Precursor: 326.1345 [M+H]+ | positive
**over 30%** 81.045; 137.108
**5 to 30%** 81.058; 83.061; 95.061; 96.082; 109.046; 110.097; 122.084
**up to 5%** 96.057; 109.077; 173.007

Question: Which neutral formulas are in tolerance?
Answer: C15H20FN3O2S (+3.7 ppm), C12H24NO7P (-5.6 ppm), C10H18F3N7S (-7.5 ppm), C7H19ClF3N7O2 (+9.7 ppm); 47 CHNOPSFCl formulas within 10 ppm
Question: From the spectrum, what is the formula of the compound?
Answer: C15H20FN3O2S
Question: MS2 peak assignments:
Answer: 137.108 C8H13N2+; 109.046 C7H6F+; 83.061 C4H7N2+
Question: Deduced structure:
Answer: Cc1cc(F)ccc1S(=O)(=O)NCc1nccn1CC(C)C
Question: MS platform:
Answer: Bruker timsTOF Pro 2
Question: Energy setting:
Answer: 40 eV
